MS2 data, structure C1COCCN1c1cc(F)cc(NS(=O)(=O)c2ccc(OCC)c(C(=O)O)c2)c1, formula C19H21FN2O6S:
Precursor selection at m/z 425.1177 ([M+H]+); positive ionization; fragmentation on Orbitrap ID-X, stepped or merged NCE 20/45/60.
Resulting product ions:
151.0664,0.16 "C8H8FN2+"
152.0743,0.15
165.0821,0.26 "C9H10FN2+"
168.0819,0.17 "C9H11FNO+"
169.0897,0.52
194.0848,1.00
196.1005,0.86
425.1176,0.30 "C19H22FN2O6S+"
